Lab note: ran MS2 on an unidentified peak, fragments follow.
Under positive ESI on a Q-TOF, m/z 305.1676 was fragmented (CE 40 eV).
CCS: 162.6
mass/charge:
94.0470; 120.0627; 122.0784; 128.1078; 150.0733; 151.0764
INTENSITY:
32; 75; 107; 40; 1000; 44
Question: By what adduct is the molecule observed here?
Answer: [M+H]+
Question: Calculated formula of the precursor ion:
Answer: C14H23F2N2O3+
Question: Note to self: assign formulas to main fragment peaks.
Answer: 150.0733 C6H10F2NO+; 128.1078 C7H14NO+; 122.0784 C5H10F2N+; 120.0627 C5H8F2N+; 94.0470 C3H6F2N+
Question: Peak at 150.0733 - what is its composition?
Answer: C6H10F2NO+
Question: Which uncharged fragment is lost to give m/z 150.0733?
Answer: C8H13NO2
Question: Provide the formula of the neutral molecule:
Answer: C14H22F2N2O3
Question: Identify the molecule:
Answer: {7-[4-(2,2-difluoroethyl)morpholine-3-carbonyl]-7-azabicyclo[2.2.1]heptan-2-yl}methanol
Question: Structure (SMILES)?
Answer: O=C(C1COCCN1CC(F)F)N1C2CCC1C(CO)C2
